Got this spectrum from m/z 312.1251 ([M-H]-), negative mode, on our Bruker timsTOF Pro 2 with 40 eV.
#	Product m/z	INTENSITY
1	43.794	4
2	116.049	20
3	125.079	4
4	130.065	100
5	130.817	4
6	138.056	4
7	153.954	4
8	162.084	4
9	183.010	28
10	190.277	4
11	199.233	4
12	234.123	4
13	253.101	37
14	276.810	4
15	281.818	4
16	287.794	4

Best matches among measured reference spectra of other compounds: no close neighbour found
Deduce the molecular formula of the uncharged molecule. C18H19NO4
Major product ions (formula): 138.056 C7H8NO2-; 130.065 C9H8N-; 116.049 C8H6N-
Structural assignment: Cc1oc(C)c(C(=O)N2CC(CC(=O)O)c3ccccc32)c1C
